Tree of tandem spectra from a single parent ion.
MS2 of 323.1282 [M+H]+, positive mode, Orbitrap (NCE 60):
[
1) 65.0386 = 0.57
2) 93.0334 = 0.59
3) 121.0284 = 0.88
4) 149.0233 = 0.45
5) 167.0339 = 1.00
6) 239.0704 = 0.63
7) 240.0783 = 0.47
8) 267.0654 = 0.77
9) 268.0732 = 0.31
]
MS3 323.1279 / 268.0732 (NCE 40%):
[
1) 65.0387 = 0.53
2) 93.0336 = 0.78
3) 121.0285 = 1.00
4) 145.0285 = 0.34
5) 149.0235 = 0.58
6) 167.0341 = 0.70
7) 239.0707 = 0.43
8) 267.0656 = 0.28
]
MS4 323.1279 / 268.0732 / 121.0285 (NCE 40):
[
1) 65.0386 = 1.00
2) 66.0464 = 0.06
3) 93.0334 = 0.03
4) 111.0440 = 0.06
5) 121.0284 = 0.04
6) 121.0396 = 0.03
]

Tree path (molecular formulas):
C20H19O4+, minus C4H7 gives C16H12O4+
1. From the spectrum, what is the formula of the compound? C20H18O4
2. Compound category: Flavonoids / Flavones
3. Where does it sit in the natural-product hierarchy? Shikimates and Phenylpropanoids / Flavonoids
4. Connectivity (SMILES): CC(C)=CCc1cc2c(=O)cc(-c3ccc(O)cc3)oc2cc1O
5. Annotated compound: Licoflavone A
6. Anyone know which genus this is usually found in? Glycyrrhiza
